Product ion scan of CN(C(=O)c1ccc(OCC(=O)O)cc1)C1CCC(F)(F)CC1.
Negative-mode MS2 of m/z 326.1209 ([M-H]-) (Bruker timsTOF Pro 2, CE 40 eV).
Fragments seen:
{"masses": [92.027, 93.035, 120.022, 148.041, 149.048, 150.057, 248.110, 268.116],
 "heights": [2, 4, 6, 6, 4, 11, 9, 100],
 "ion": ["C6H4O-", "", "C7H4O2-", "C8H6NO2-", "C8H7NO2-", "", "", "C14H16F2NO2-"]}
